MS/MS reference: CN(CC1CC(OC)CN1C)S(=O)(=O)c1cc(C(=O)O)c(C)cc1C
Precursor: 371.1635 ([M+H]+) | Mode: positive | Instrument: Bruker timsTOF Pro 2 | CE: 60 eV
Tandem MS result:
67.0415 6 C4H5N+
68.0494 7 C4H6N+
77.0384 6 C6H5+
79.0539 5 C6H7+
80.0494 14 C5H6N+
81.0573 26 C5H7N+
82.0649 100 C5H8N+
84.0806 11 C5H10N+
94.0655 19 C6H8N+
96.0809 49 C6H10N+
97.0759 9 C5H9N2+
100.0755 7 C5H10NO+
114.0914 30 C6H12NO+
128.1074 34 C7H14NO+
131.0491 9 C9H7O+
149.0599 8 C9H9O2+
Ion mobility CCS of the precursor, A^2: 182.2
